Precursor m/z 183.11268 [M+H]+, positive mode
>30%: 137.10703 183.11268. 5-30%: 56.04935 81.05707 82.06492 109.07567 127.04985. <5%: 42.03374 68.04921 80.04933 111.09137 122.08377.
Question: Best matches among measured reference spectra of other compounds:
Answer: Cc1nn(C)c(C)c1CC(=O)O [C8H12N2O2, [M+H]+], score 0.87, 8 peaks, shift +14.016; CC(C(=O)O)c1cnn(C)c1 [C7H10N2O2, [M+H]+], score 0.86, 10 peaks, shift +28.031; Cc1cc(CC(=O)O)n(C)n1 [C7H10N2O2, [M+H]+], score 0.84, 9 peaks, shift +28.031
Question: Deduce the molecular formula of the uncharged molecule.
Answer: C9H14N2O2
Question: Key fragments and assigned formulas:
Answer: 137.10703 C8H13N2+, 109.07567 C6H9N2+
Question: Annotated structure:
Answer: Cc1nn(C)c(C)c1C(C)C(=O)O
Question: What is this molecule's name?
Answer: 2-(trimethyl-1H-pyrazol-4-yl)propanoic acid
Question: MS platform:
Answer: Orbitrap ID-X
Question: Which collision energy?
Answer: NCE 20/45/60 merged
